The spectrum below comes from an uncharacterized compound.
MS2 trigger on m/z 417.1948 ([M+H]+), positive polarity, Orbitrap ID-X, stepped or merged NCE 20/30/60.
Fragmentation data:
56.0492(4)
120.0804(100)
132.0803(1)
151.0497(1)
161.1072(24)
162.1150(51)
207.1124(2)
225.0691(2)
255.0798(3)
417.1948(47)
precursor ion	C21H29N4O3S+
formula	C21H28N4O3S
smiles	CC(C)CN1CCn2cc(S(=O)(=O)N3CCN(c4ccccc4)CC3)cc2C1=O
name	2-(2-METHYLPROPYL)-7-[(4-PHENYLPIPERAZIN-1-YL)SULFONYL]-1H,2H,3H,4H-PYRROLO[1,2-A]PYRAZIN-1-ONE
